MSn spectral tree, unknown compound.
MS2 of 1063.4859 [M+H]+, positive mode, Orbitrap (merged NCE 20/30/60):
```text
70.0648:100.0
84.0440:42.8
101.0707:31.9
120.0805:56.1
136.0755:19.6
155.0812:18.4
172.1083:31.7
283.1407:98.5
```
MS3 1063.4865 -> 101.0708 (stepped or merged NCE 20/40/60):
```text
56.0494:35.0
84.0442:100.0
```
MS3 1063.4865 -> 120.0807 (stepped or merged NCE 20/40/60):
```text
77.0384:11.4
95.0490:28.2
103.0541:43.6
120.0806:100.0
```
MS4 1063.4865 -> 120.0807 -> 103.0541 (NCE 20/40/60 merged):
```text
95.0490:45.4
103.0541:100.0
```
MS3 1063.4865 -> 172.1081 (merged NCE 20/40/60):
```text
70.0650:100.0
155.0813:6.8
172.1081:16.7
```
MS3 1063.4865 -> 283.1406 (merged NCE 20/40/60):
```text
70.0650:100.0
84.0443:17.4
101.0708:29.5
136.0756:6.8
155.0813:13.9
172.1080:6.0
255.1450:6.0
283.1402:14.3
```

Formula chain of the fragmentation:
C54H67N10O13+ -(C46H57N9O13)-> C8H10N+ -(H3N)-> C8H7+
Formula: C54H66N10O13
Smiles: CC(NC(=O)C(Cc1ccccc1)NC(=O)C(CCC(N)=O)NC(=O)CNC(=O)C1CCCN1C(=O)C(Cc1ccccc1)NC(=O)C(N)Cc1ccc(O)cc1)C(=O)NC(Cc1ccccc1)C(=O)NC(CO)C(=O)O
Name: chemerin C-terminal peptide
